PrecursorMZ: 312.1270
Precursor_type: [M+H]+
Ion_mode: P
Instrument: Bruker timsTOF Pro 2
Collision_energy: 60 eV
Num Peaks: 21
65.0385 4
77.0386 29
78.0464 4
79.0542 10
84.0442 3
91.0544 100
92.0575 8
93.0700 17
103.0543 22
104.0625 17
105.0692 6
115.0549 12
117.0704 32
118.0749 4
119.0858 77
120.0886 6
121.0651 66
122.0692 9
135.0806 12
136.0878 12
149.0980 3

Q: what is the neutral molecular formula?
C15H21NO4S
Moieties:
amide, benzene ring
Tentative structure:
c1c(C)cc(C)c(OCC(=O)NC2CCS(=O)(=O)C2)c1C
